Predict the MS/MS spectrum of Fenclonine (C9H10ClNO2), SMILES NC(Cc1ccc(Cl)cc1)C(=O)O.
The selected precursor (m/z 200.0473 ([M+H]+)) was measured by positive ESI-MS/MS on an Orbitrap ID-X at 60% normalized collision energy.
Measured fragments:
119.0728	100 "C8H9N+"
118.0650	45 "C8H8N+"
91.0540	15 "C7H7+"
154.0419	10 "C8H9ClN+"
95.0489	9
137.0153	6 "C8H6Cl+"
102.0463	5 "C8H6+"
113.0151	5 "C6H6Cl+"
117.0572	3 "C8H7N+"
